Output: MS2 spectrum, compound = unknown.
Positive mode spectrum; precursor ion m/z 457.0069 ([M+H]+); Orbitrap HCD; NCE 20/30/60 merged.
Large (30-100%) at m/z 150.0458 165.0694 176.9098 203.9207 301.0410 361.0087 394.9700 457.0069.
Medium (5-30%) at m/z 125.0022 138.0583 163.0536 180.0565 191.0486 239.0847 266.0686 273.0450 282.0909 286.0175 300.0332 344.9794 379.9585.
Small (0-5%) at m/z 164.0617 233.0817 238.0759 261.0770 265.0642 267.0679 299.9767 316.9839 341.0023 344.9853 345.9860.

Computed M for [M+H]+: 457.0069 - 1.0073 = 455.9996
The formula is C17H15BrClFN4O3 (-0.8 ppm, RDBE 11).
Fragments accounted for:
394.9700 C15H10BrClFN4O+, loss of C2H6O2
379.9585 C15H9BrClFN3O+, loss of C2H7NO2
361.0087 C15H11BrFN4O+, loss of C2H5ClO2
300.0332 C15H8ClFN3O+, loss of C2H8BrNO2
203.9207 C6H4BrClN+, loss of C11H12FN3O3
180.0565 C8H7FN3O+, loss of C9H9BrClNO2
164.0617 C8H7FN3+, loss of C9H9BrClNO3
Interpreted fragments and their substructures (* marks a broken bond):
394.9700 *NC(=O)c1cc2c(ncn2C)c(F)c1Nc1ccc(Br)cc1Cl
379.9585 *C(=O)c1cc2c(ncn2C)c(F)c1Nc1ccc(Br)cc1Cl
361.0087 *NC(=O)c1cc2c(ncn2C)c(F)c1Nc1ccc(Br)cc1*
300.0332 *C(=O)c1cc2c(ncn2C)c(F)c1Nc1ccc(*)cc1Cl
Top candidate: Selumetinib, C17H15BrClFN4O3, SMILES Cn1cnc2c(F)c(Nc3ccc(Br)cc3Cl)c(C(=O)NOCCO)cc21
What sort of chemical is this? Benzimidazoles
